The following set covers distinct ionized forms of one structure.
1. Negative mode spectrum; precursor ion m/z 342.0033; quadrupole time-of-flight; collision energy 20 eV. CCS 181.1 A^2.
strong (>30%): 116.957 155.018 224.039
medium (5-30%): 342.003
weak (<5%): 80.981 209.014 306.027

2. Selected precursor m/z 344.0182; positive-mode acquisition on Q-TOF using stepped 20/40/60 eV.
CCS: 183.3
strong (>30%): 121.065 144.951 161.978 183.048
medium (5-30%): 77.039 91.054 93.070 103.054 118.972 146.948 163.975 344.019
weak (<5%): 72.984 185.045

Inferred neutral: 343.0106 from 342.0033 as [M-H]-, 343.0109 from 344.0182 as [M+H]+
1. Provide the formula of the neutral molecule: C14H14ClNO3S2
2. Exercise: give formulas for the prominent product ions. from the [M+H]+ precursor, 183.048 C9H11O2S+, 161.978 C5H5ClNOS+, 144.951 C5H2ClOS+, 103.054 C8H7+, 77.039 C6H5+
3. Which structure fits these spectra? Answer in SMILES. CC(NC(=O)c1ccc(Cl)s1)c1ccc(S(C)(=O)=O)cc1
4. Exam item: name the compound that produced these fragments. 5-chloro-N-[1-(4-methanesulfonylphenyl)ethyl]thiophene-2-carboxamide
